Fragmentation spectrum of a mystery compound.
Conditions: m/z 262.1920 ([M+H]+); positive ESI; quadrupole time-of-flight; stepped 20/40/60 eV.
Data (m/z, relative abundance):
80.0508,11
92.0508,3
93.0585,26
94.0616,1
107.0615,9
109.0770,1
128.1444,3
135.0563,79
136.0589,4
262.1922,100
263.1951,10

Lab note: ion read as [M+H]+, so M = 262.1920 - 1.0073 = 261.1847 Da.
How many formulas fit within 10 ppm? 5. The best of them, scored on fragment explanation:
C12H24FN3O2 -2.0 ppm, 12%
C15H23N3O +2.3 ppm, 90%
C13H28NO2P -4.0 ppm, 8%
C14H28ClNO -4.7 ppm, 2%
C8H20FN9 +8.2 ppm, 82%
Assigned: C15H23N3O; ppm error +2.3; rings + double bonds 6.
With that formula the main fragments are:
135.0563 C7H7N2O+, loss of C8H17N
107.0615 C6H7N2+, loss of C9H17NO
93.0585 C6H7N+, loss of C9H17N2O
92.0508 C6H6N+, loss of C9H18N2O
80.0508 C5H6N+, loss of C10H18N2O
Fragmentation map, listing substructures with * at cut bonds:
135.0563 *C(=O)NCc1ccncc1
107.0615 *NCc1ccncc1
93.0585 *Cc1ccncc1
92.0508 *Cc1ccncc1
The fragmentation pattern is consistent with O=C(NCCCC1CCCC1)NCc1ccncc1, formula C15H23N3O.
